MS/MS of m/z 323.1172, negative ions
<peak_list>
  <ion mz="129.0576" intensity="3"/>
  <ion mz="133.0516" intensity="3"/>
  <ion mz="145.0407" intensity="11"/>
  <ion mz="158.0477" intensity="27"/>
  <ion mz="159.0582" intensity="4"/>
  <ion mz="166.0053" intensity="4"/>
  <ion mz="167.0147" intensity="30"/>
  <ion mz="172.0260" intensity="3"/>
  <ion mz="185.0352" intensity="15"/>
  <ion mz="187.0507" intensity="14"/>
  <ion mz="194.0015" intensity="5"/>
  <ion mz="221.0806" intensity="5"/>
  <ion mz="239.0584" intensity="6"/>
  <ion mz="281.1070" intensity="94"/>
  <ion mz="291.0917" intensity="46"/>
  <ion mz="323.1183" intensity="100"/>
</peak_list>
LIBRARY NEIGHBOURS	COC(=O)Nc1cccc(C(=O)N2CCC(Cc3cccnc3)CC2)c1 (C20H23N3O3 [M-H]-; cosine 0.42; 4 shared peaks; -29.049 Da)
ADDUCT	[M-H]-
FORMULA	C16H21ClN2O3
FRAGMENTS	291.0917 C15H16ClN2O2-, 281.1070 C14H18ClN2O2-, 239.0584 C11H12ClN2O2-, 194.0015 C9H5ClNO2-, 187.0507 C10H7N2O2-, 185.0352 C10H5N2O2-, 166.0053 C8H5ClNO-
NEUTRAL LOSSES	CH4O (methanol) to 291.0917, C2H2O (ketene) to 281.1070
SMILES	COCCN(CC1CC1)C(=O)c1cc(NC(C)=O)ccc1Cl
NAME	2-chloro-N-(cyclopropylmethyl)-5-acetamido-N-(2-methoxyethyl)benzamide
INSTRUMENT	Bruker timsTOF Pro 2
COLLISION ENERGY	40 eV
CCS	176.1
